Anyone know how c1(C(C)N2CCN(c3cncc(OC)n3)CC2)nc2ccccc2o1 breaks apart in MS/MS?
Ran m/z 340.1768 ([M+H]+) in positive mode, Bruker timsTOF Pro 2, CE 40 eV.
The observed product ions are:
- 70.066 (4) = C4H8N+
- 96.081 (5) = C6H10N+
- 108.069 (6)
- 137.059 (9)
- 146.062 (5) = C9H8NO+
- 152.082 (71) = C7H10N3O+
- 163.074 (24)
- 177.078 (6) = C8H9N4O+
- 178.098 (78) = C9H12N3O+
- 191.093 (2) = C9H11N4O+
- 192.101 (56)
- 221.140 (100) = C11H17N4O+
Collision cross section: 186.8
